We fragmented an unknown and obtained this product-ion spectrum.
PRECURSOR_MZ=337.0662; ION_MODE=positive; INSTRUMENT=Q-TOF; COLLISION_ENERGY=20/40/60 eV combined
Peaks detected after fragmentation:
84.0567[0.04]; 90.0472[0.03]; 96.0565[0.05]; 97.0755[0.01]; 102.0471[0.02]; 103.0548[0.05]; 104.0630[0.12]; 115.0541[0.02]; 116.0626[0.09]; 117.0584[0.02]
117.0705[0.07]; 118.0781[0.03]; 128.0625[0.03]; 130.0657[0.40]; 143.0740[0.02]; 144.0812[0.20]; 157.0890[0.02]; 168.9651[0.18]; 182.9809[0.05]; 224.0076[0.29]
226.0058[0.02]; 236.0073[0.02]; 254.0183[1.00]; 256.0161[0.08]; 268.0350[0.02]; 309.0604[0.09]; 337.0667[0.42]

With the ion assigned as [M+H]+, the free molecule has mass 337.0662 - 1.0073 = 336.0589.
Elemental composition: C14H17BrN4O, +1.0 ppm, RDBE 8.
Identify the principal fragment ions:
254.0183 C11H13BrNO+, loss of C3H5N3
224.0076 C10H11BrN+, loss of C4H7N3O
168.9651 C7H6Br+, loss of C7H12N4O
144.0812 C10H10N+, loss of C4H8BrN3O
130.0657 C9H8N+, loss of C5H10BrN3O
117.0705 C9H9+, loss of C5H9BrN4O
116.0626 C9H8+, loss of C5H10BrN4O
104.0630 C8H8+, loss of C6H10BrN4O
103.0548 C8H7+, loss of C6H11BrN4O
Fragment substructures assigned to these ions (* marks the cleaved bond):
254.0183 *CN1CCOC(c2ccccc2Br)C1
168.9651 *C(*)c1ccccc1Br
Output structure C1C(c2ccccc2Br)OCCN1Cc1cnnn1C, formula C14H17BrN4O.
